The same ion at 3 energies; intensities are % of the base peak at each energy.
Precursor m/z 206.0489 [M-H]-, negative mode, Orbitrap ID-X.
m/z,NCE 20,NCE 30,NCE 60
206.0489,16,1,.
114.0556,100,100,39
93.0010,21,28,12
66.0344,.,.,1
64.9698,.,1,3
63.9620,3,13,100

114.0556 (C5H8NO2-) rules the low-energy spectrum, and 63.9620 (O2S-) rules the high-energy one.
{"formula": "C7H13NO4S", "smiles": "CCS(=O)(=O)N1CCCC1C(=O)O", "name": "N-(ethylsulfonyl)-DL-proline"}
